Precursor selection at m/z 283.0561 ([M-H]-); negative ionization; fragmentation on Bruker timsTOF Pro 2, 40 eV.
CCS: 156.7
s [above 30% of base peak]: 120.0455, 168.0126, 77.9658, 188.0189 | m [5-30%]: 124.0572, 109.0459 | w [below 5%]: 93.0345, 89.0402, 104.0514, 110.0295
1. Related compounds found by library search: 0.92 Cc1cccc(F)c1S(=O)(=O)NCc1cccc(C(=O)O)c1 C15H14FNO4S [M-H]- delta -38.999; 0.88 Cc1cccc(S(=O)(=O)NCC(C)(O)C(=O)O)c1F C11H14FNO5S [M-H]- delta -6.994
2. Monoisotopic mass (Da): 284.0631
3. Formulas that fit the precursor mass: C12H13FN2O3S (+1.0 ppm), C10H15F2O5P (+3.0 ppm), C7H13F5N2O2S (+5.6 ppm), C10H12F4N2OS (+9.6 ppm); 47 CHNOPSFCl formulas within 10 ppm
4. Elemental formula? C12H13FN2O3S
5. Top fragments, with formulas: 188.0189 C7H7FNO2S-; 168.0126 C7H6NO2S-; 77.9658 NO2S-
6. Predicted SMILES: Cc1cccc(F)c1S(=O)(=O)NCCc1cnoc1
